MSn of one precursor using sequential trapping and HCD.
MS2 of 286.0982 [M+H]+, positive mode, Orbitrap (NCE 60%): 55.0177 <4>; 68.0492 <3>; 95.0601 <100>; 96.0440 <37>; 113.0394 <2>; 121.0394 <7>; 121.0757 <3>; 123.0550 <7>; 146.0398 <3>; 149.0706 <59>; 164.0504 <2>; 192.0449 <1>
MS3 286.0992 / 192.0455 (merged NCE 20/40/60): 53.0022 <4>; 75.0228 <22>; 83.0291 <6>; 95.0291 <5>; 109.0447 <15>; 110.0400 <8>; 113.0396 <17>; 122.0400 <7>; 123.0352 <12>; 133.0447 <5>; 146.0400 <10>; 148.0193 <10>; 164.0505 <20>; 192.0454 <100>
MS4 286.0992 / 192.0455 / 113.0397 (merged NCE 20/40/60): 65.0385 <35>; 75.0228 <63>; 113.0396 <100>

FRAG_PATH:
C15H13FN3O2+, minus C5H6N2 gives C10H7FNO2+
FORMULA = C15H12FN3O2
SMILES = O=C(Nc1cccnc1)C1CC(c2ccc(F)cc2)=NO1
